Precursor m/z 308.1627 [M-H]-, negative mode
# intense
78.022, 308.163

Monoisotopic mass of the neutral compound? 309.1702
Formula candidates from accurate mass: C12H24FN3O5 (-0.1 ppm), C16H19N7 (-0.7 ppm), C18H22F3N (-1.5 ppm), C14H28ClNO4 (-2.3 ppm), C13H28FN3S2 (-2.9 ppm); 11 CHNOPSFCl formulas within 5 ppm
What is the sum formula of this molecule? C16H19N7
SMILES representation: c1ccc(CN2CCC(Nc3ccc4nnnn4n3)CC2)cc1
What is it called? N-(1-benzylpiperidin-4-yl)tetrazolo[1,5-b]pyridazin-6-amine
Instrument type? Orbitrap ID-X
CE: NCE 20/30/60 merged
